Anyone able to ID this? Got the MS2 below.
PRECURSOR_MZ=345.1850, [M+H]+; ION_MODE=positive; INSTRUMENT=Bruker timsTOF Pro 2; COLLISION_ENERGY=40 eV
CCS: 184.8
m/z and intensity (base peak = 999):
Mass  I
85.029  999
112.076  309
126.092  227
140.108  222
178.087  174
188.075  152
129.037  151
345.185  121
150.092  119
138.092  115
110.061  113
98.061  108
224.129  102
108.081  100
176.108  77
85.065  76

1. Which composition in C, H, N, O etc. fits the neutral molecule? C16H28N2O4S
2. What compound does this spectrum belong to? 4-(2-ethoxycyclopropanecarbonyl)-9-(ethylimino)-1-oxa-9lambda6-thia-4-azaspiro[5.5]undecan-9-one
3. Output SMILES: CCN=S1(=O)CCC2(CC1)CN(C(=O)C1CC1OCC)CCO2
